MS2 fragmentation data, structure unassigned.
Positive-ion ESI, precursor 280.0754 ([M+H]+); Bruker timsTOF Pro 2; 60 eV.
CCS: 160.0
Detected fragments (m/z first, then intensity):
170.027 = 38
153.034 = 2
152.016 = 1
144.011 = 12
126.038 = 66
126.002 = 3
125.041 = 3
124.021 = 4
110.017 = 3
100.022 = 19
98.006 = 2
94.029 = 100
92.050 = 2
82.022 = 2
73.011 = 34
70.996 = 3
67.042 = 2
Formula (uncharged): C12H13N3O3S
Any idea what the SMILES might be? Cc1nc(C(C)NC(=O)c2ccc[nH]2)sc1C(=O)O
